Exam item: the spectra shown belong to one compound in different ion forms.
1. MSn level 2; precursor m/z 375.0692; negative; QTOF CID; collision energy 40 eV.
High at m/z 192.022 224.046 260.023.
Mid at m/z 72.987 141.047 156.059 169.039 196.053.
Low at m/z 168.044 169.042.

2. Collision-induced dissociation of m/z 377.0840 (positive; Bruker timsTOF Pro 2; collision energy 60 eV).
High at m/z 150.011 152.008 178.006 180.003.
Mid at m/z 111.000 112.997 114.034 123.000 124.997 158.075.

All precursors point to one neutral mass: 376.0765 from 375.0692 as [M-H]-, 376.0767 from 377.0840 as [M+H]+.
formula	C17H17ClN4O2S
fragments	from the [M-H]- precursor, 192.022 C10H7ClNO-; 169.039 C10H5N2O-; 168.044 C11H6NO-; 156.059 C6H10N3S-
smiles	CCCCc1nnc(NC(=O)c2c(-c3ccccc3Cl)noc2C)s1
